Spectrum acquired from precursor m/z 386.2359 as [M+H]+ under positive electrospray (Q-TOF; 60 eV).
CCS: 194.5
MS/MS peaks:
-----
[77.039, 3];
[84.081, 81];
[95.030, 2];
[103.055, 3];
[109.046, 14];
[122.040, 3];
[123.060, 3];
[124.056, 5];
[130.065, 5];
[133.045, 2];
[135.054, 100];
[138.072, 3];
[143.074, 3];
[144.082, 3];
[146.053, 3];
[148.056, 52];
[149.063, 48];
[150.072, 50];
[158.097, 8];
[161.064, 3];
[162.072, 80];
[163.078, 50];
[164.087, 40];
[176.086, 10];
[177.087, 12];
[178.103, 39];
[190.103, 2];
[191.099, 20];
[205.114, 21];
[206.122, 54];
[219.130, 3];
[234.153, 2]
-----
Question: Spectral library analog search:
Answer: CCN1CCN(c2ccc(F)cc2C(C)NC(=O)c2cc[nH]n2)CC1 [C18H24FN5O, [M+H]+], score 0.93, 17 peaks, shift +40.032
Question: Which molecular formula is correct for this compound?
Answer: C21H28FN5O
Question: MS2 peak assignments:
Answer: 206.122 C12H15FN2+; 162.072 C10H9FN+; 148.056 C9H7FN+; 135.054 C7H7N2O+; 84.081 C5H10N+
Question: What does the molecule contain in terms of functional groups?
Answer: amide, tertiary amine, aniline nitrogen, benzene ring, piperazine, pyrazole, aryl fluoride
Question: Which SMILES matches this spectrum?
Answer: CCN1CCN(c2ccc(F)cc2C(C)NC(=O)c2n[nH]c3c2CCC3)CC1
